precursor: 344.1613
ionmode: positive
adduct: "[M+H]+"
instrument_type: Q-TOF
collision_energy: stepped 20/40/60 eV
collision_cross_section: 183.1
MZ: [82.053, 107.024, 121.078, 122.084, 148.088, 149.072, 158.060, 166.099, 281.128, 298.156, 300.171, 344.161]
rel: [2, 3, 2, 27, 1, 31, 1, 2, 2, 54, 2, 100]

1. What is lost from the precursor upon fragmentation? CH2O2 (formic acid (or H2O + CO)) to 298.156
2. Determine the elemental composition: C18H21N3O4
3. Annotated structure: c1c(CC(NC(=O)c2cnc3n2CCCC3)C(=O)O)cccc1OC
